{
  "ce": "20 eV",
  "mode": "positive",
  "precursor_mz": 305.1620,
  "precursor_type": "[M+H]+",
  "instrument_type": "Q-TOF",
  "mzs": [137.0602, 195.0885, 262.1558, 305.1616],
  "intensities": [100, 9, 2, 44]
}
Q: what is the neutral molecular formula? C15H20N4O3. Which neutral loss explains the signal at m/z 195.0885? C7H10O. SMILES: CC(C)c1occc1C(=O)N1CCCC(c2nnc(N)o2)C1.
